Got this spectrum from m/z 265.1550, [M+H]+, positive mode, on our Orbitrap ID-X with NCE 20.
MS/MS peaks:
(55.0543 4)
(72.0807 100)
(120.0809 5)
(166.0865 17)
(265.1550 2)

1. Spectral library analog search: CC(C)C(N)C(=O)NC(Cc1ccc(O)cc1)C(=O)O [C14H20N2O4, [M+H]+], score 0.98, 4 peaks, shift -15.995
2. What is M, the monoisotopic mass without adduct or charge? 264.1474
3. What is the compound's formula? C14H20N2O3
4. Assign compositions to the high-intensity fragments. 166.0865 C9H12NO2+, 120.0809 C8H10N+, 72.0807 C4H10N+, 55.0543 C4H7+
5. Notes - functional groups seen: carboxylic acid; amide; primary amine; benzene ring
6. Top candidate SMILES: CC(C)C(N)C(=O)NC(Cc1ccccc1)C(=O)O
7. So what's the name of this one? H-val-phe-oh
